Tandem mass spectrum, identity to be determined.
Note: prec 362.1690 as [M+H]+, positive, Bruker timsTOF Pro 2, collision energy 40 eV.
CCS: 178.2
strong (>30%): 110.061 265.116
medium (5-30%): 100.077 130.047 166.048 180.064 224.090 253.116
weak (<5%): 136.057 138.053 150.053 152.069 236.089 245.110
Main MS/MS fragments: 265.116 C11H16F3N2O2+; 253.116 C10H16F3N2O2+; 224.090 C9H13F3NO2+. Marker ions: 100.077 = methylene-morpholinium. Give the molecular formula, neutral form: C16H22F3N3O3. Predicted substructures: amide; tertiary amine; morpholine; pyrrolidine; trifluoromethyl. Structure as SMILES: Cc1nc(CN2CC(C(=O)N3CCOCC3)C(C(F)(F)F)C2)oc1C.
